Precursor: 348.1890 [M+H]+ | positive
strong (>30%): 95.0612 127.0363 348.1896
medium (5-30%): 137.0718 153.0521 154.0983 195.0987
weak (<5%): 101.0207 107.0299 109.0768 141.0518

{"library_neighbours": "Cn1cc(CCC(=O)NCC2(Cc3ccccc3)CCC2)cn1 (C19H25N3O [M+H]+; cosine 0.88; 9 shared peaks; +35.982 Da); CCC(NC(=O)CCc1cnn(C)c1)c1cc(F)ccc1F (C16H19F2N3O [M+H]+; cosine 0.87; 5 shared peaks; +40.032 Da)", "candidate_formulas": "C19H23F2N3O (+2.3 ppm), C9H21F4N9O (+3.5 ppm), C22H22FN3 (+5.6 ppm), C9H27FN7O4P (-8.3 ppm); 36 CHNOPSFCl formulas within 10 ppm", "formula": "C19H23F2N3O", "fragments": "195.0987 C12H13F2+, 154.0983 C7H12N3O+, 153.0521 C9H7F2+, 137.0718 C7H9N2O+, 127.0363 C7H5F2+", "smiles": "Cn1nccc1CCC(=O)NC1(c2ccc(F)cc2F)CCCCC1", "name": "N-[1-(2,4-difluorophenyl)cyclohexyl]-3-(1-methyl-1H-pyrazol-5-yl)propanamide", "instrument": "Bruker timsTOF Pro 2", "collision_energy": "stepped 20/40/60 eV", "ccs": "177.6"}
